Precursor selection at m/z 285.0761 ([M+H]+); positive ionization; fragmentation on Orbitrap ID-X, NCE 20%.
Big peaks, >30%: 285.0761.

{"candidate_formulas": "C7H14F2N6S2 (-0.4 ppm), C12H8F4N4 (+1.1 ppm), C16H12O5 (+1.2 ppm), C17H8N4O (-3.5 ppm); 20 CHNOPSFCl formulas within 5 ppm", "formula": "C16H12O5", "precursor_ion": "C16H13O5+"}
